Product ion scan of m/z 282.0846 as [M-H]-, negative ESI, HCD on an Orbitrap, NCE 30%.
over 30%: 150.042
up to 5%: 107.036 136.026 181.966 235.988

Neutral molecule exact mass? 283.0917. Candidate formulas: C6H9F4N9 (+0.6 ppm), C10H13N5O5 (+0.7 ppm), C16H11F2N3 (-0.8 ppm), C8H15F2N5O2S (+1.5 ppm); 13 CHNOPSFCl formulas within 5 ppm. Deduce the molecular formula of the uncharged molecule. C10H13N5O5. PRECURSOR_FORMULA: C10H12N5O5-. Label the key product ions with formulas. 150.042 C5H4N5O-. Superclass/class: Nucleosides, nucleotides, and analogues > Purine nucleosides. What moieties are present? alcohol, imidazole, pyrimidine. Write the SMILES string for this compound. O1C(CO)C(O)C(O)C1n1cnc2c(N)[nH]c(=O)nc21. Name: isoguanosine.
